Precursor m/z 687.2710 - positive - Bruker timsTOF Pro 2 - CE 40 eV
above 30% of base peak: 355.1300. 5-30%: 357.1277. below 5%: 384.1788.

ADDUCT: [2M+Na]+
FORMULA: C17H21ClN4O
